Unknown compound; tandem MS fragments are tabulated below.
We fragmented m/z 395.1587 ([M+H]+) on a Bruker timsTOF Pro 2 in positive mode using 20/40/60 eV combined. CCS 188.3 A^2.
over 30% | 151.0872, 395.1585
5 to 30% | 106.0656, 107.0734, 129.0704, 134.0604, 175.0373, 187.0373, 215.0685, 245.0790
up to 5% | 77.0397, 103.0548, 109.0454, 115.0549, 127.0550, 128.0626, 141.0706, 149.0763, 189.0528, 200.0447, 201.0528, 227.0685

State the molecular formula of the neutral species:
C20H21F3N2O3
SMILES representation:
Cc1ccncc1CC(=O)NC1(c2cccc(OC(F)(F)F)c2)CCOCC1
